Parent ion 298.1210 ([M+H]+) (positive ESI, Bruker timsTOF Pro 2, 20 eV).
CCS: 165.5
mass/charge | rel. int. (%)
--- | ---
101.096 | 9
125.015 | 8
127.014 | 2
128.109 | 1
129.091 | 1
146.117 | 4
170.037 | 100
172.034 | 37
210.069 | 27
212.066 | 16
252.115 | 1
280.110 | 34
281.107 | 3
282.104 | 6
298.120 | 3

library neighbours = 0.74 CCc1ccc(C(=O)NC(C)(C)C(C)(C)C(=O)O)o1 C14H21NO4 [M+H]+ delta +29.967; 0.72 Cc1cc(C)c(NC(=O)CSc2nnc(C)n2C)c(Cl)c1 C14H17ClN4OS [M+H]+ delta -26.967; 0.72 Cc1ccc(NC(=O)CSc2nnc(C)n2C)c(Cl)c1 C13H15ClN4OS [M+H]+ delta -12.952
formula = C15H20ClNO3
fragments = 280.110 C15H19ClNO2+; 210.069 C11H13ClNO+; 170.037 C8H9ClNO+
neutral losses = H2O (water) to 280.110
diagnostic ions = 125.015 = chlorobenzyl
smiles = CC(C)(C(=O)O)C(C)(C)NC(=O)Cc1cccc(Cl)c1
name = 3-[2-(3-chlorophenyl)acetamido]-2,2,3-trimethylbutanoic acid
